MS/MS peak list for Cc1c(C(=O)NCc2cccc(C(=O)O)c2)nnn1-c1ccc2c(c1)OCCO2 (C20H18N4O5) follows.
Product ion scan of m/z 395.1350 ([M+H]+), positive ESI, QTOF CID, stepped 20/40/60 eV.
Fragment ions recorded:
HIGH [above 30% of base peak]: 395.136 [C20H19N4O5+]	377.126 [C20H17N4O4+]	216.066	190.087	160.040 [C9H6NO2+]	135.045 [C8H7O2+]
MID [5-30%]: 232.085	189.077 [C9H9N4O+]	188.071	188.035	176.068	134.061 [C8H8NO+]
Ion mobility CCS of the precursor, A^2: 198.6
